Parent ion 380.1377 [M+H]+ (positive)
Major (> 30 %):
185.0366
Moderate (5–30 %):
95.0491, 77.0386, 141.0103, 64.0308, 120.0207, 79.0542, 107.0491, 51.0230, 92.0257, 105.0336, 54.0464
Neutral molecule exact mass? 379.1299. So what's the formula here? C18H22ClN3O4. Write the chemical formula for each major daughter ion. 185.0366 C9H10ClO2+, 141.0103 C7H6ClO+, 77.0386 C6H5+. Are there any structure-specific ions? 107.0491 = hydroxybenzyl, 77.0386 = phenyl. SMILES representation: COc1cc(CNC(=O)c2n[nH]c3c2CC(C)OC3C)cc(Cl)c1OC. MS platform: Orbitrap ID-X, MSn scans merged into one pseudo-MS2. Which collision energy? stepped or merged NCE 15/20/40/60.
